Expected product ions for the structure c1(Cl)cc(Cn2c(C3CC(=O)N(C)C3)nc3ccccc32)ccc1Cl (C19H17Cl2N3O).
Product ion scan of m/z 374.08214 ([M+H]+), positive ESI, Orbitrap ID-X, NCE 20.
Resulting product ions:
44.04940 = 4 <C2H6N+>
158.97621 = 38 <C7H5Cl2+>
202.01843 = 8
331.03986 = 28 <C17H13Cl2N2O+>
374.08182 = 100 <C19H18Cl2N3O+>
